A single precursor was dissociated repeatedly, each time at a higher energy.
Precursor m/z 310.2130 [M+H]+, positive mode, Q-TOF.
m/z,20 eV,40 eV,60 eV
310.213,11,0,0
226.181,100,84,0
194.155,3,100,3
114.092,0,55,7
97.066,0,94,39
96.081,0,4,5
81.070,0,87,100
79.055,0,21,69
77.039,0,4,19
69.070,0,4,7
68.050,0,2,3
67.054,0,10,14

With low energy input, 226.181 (C13H24NO2+) is the prominent product ion; with high energy input, 81.070 (C6H9+) is.
1. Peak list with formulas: 226.181 C13H24NO2+; 194.155 C12H20NO+; 114.092 C6H12NO+; 97.066 C6H9O+; 81.070 C6H9+; 79.055 C6H7+; 77.039 C6H5+; 67.054 C5H7+
2. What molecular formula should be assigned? C16H27N3O3
3. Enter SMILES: COC1CCC(NC(c2nc(C)no2)C2CCOCC2)CC1
